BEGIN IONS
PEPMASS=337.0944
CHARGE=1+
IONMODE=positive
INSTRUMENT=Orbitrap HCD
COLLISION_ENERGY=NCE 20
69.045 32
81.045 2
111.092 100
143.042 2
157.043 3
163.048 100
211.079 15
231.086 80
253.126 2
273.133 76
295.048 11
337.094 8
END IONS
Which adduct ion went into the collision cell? [M+H]+
Calculate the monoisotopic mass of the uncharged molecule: 336.0868
Which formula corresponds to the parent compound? C12H15F3N4O2S
Detected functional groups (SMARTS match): imidazole, pyrazole, trifluoromethyl
Structure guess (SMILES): S(=O)(=O)(Cc1cc(C(F)(F)F)nn1C)c1nccn1C(C)C
Give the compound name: 1-methyl-5-({[1-(propan-2-yl)-1H-imidazol-2-yl]sulfonyl}methyl)-3-(trifluoromethyl)-1H-pyrazole
